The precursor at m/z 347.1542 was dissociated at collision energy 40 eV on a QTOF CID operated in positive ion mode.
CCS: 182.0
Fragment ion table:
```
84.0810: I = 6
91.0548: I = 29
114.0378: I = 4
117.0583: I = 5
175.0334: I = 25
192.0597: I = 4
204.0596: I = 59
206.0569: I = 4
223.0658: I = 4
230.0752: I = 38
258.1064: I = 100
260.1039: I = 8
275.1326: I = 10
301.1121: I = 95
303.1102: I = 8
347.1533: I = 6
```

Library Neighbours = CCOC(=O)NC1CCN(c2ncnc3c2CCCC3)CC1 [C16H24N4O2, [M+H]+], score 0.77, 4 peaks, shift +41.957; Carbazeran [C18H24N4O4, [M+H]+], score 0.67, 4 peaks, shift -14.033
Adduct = [M+H]+
Formula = C17H22N4O2S
Groups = carbamate; benzene ring; piperidine
Smiles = CCOC(=O)NC1CCCN(c2nnc(Cc3ccccc3)s2)C1
